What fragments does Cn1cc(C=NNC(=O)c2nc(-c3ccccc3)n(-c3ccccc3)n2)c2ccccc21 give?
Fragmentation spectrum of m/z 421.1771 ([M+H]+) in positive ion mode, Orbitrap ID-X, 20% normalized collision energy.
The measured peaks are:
m/e	Relative
157.076	0.122
222.103	0.315
265.108	0.199
266.093	0.024
421.176	1.000
